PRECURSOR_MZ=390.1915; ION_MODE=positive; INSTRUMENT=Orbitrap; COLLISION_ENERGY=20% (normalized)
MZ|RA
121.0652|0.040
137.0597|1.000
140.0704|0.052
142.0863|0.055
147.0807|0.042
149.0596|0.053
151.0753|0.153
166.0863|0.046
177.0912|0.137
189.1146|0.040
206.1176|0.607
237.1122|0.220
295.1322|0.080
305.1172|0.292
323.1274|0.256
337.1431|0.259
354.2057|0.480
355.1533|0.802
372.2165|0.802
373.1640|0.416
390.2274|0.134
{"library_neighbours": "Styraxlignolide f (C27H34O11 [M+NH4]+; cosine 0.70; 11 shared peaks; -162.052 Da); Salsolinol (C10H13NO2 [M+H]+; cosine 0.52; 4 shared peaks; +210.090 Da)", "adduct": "[M+NH4]+", "formula": "C21H24O6", "fragments": "373.1640 C21H25O6+, 355.1533 C21H23O5+, 337.1431 C21H21O4+, 323.1274 C20H19O4+, 305.1172 C20H17O3+, 237.1122 C13H17O4+, 151.0753 C9H11O2+, 137.0597 C8H9O2+"}
